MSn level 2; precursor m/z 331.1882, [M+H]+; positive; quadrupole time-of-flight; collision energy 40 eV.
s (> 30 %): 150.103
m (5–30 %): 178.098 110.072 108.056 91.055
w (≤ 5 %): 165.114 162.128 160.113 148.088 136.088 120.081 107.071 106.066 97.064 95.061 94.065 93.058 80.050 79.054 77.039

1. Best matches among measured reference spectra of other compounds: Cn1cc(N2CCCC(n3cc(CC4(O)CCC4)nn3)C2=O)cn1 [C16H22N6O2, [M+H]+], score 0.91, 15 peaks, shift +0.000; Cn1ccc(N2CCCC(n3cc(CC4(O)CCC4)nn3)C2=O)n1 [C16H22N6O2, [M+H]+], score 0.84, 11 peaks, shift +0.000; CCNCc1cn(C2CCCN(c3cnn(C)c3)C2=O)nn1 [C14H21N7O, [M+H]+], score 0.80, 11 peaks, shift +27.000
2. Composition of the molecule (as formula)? C16H22N6O2
3. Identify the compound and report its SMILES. n1nn(C2CCCN(c3cnn(C)c3)C2=O)cc1CC(O)C1CC1
